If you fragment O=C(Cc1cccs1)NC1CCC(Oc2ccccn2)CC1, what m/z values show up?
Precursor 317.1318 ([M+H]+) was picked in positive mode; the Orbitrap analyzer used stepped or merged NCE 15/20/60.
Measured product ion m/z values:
56.0492 5 C3H6N+
79.0539 6 C6H7+
81.0695 31 C6H9+
96.0440 7 C5H6NO+
97.0103 21 C5H5S+
98.0960 6 C6H12N+
99.0259 6 C5H7S+
125.0052 5 C6H5OS+
142.0318 8 C6H8NOS+
222.0947 100 C12H16NOS+
